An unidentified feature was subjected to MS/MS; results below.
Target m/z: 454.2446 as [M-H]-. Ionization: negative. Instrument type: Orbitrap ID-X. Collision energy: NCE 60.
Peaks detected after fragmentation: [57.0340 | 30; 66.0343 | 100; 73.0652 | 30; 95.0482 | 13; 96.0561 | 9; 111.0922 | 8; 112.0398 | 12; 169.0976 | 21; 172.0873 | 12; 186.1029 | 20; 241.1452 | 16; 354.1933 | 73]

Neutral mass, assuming [M-H]-: 454.2446 + 1.0073 = 455.2519 Da.
44 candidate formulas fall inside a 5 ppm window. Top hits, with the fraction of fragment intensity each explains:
C18H34N9O3P -0.8 ppm, 100%
C19H34ClN9O2 -1.1 ppm, 100%
C23H36F2N3O2P +1.2 ppm, 100%
C24H33N5O4 -3.0 ppm, 100%
Rather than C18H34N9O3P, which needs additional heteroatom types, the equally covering C24H33N5O4 is selected (-3.0 ppm, RDBE 11).
Fragments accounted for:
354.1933 C19H24N5O2-, loss of a Boc group, as isobutene + CO2 (C5H8O2)
186.1029 C11H12N3-, loss of C13H20N2O4
172.0873 C10H10N3-, loss of C14H22N2O4
169.0976 C8H13N2O2-, loss of C16H19N3O2
112.0398 C5H6NO2-, loss of C19H26N4O2
95.0482 C4H5N3-, loss of C20H27N2O4
73.0652 C4H9O-, loss of C20H23N5O3
66.0343 C4H4N-, loss of C20H28N4O4
57.0340 C3H5O-, loss of C21H27N5O3
Which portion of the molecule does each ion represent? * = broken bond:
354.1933 *N1CC(N2CCN(c3cc(C)nn3-c3ccccc3)CC2)CC1C(=O)O
172.0873 *N(*)c1cc(C)nn1-c1ccccc1
112.0398 *C1CC(C(=O)O)N(*)C1
73.0652 *OC(C)(C)C
Formula C24H33N5O4 - structure Cc1cc(N2CCN(C3CC(C(=O)O)N(C(=O)OC(C)(C)C)C3)CC2)n(-c2ccccc2)n1.
